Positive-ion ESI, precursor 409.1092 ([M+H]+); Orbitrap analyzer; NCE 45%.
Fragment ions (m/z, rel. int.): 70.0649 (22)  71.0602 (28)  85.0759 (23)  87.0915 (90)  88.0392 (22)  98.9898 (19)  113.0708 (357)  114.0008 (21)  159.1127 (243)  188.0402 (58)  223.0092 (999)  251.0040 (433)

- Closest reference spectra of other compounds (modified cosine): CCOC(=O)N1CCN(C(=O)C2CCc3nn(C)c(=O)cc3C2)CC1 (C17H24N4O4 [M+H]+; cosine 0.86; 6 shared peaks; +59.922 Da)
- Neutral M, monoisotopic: 408.1023
- What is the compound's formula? C18H21ClN4O3S
- Which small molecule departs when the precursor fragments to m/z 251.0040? C7H14N2O2
- Structure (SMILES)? CCOC(=O)N1CCN(C(=O)Cc2csc(Nc3cccc(Cl)c3)n2)CC1
